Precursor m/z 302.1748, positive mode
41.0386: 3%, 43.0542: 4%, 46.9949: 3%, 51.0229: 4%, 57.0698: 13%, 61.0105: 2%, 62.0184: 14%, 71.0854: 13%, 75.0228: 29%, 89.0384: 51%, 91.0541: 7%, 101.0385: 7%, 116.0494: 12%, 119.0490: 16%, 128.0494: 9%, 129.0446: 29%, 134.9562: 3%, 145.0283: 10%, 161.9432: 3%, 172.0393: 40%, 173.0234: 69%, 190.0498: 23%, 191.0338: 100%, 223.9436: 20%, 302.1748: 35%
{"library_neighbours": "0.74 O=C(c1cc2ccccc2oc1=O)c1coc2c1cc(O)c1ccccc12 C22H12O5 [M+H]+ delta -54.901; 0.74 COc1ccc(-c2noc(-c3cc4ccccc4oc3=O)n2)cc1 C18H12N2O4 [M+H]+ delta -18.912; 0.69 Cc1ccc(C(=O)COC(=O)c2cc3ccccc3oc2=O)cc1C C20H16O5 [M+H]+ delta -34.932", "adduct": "[M+H]+", "neutral_mass": "301.1678", "candidate_formulas": "C18H23NO3 (-0.9 ppm), C10H25ClFN5O2 (-1.9 ppm), C11H23N7OS (-3.2 ppm), C13H26F3NOS (-4.0 ppm), C11H20FN7O2 (+4.2 ppm); 12 CHNOPSFCl formulas within 5 ppm", "formula": "C18H23NO3", "smiles": "CCCCC(CC)CNC(=O)c1cc2ccccc2c(=O)o1", "name": "N-(2-ethylhexyl)-1-oxo-1H-isochromene-3-carboxamide", "instrument": "Orbitrap ID-X, MSn scans merged into one pseudo-MS2", "collision_energy": "stepped or merged NCE 20/30/40/60"}
